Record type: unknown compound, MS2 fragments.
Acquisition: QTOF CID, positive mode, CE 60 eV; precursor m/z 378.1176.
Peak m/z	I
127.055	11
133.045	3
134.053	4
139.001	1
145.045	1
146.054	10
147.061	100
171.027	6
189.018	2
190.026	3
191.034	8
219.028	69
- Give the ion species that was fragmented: [M+H]+
- Neutral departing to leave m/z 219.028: C7H13NO3
- Assigned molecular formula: C19H20FNO4S
- Tentative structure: Cc1sc(C(=O)N(CC(=O)O)C2CCOCC2)cc1-c1ccc(F)cc1
